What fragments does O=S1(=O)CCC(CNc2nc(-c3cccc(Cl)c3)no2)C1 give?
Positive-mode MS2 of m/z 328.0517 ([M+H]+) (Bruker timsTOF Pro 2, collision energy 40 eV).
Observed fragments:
peaks = [
    (67.0544, 3),
    (69.0703, 4),
    (110.9999, 38),
    (118.0525, 10),
    (133.0323, 25),
    (153.0219, 100),
    (179.0013, 6)
]
CCS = 172.3
